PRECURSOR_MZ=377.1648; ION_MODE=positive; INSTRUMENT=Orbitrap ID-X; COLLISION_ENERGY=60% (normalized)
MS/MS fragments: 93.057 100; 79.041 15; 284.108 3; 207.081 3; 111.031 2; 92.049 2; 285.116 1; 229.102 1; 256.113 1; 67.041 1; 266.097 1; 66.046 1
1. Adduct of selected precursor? [M+H]+
2. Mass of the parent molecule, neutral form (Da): 376.1576
3. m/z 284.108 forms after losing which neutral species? C6H7N
4. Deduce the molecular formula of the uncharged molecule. C26H20N2O
5. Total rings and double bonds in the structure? 18
6. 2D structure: O=C1c2ccccc2C(Cc2ccncc2)(Cc2ccncc2)c2ccccc21
